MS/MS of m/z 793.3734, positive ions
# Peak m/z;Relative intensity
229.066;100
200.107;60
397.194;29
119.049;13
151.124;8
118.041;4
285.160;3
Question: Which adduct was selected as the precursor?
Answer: [2M+H]+
Question: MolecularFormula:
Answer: C23H25FN2O3
Question: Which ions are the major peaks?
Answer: 229.066 C14H10FO2+; 200.107 C13H14NO+; 119.049 C8H7O+
Question: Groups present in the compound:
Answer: amide, lactam, benzene ring, piperidine, aryl fluoride
Question: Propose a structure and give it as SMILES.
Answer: c1cc(F)cc(OCc2cccc(C(=O)N3CCC(N4CCCC4=O)CC3)c2)c1
Question: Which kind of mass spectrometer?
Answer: Bruker timsTOF Pro 2
Question: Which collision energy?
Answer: 60 eV
Question: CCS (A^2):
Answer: 266.1
